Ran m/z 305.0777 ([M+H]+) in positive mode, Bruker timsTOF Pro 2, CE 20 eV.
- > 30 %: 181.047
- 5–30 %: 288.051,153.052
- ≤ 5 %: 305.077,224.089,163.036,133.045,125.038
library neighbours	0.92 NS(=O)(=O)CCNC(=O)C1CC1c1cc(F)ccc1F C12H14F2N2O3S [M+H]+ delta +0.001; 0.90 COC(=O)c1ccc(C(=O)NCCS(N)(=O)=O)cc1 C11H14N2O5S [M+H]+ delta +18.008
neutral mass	304.0693
formula	C12H14F2N2O3S
neutral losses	H3N (ammonia) to 288.051
smiles	NS(=O)(=O)CCNC(=O)C1CC1c1cccc(F)c1F
